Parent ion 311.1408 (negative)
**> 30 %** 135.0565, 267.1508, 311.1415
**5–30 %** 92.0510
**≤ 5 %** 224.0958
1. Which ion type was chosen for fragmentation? [M-H]-
2. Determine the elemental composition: C18H20N2O3
3. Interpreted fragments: 267.1508 C17H19N2O-, 135.0565 C7H7N2O-, 92.0510 C6H6N-
4. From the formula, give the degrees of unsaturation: 10
5. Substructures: carboxylic acid, amide, benzene ring, pyridine
6. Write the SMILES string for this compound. Cc1ncc(C(=O)O)cc1C(=O)NCc1ccc(C(C)C)cc1
7. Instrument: Bruker timsTOF Pro 2
8. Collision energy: 20/40/60 eV combined
9. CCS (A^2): 191.5
